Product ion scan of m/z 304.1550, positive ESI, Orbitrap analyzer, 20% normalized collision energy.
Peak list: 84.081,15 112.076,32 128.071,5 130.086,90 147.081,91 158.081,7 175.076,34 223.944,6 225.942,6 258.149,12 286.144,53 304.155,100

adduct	[M+H]+
formula	C17H21NO4
smiles	Cc1cc2c(cc1C)OC(C(=O)N1CCCC(C(=O)O)C1)C2
